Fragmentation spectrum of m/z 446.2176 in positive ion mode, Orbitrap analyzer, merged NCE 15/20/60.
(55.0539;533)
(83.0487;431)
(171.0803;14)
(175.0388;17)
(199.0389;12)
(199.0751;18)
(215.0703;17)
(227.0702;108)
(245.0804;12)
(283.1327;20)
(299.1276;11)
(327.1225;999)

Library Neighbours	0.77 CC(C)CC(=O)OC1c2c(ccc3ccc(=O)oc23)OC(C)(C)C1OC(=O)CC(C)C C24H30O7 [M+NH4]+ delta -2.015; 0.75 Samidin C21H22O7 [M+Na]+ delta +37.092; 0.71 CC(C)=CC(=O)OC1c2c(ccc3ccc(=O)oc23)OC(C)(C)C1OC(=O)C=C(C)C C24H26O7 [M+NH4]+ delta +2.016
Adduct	[M+NH4]+
Candidate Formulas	C12H26ClF5N8O (-0.1 ppm), C24H28O7 (+0.6 ppm), C15H25ClF4N8 (+2.5 ppm), C18H29N4O6P (+3.0 ppm); 77 CHNOPSFCl formulas within 5 ppm
Formula	C24H28O7
Rdbe	11
Class	Phenylpropanoids and polyketides > Coumarins and derivatives
Np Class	Shikimates and Phenylpropanoids > Coumarins > Pyranocoumarins
Smiles	CC=C(C)C(=O)OC1C(OC(=O)CC(C)C)c2c(ccc3ccc(=O)oc23)OC1(C)C
Name	Praeruptorin E
Main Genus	Rhinacanthus
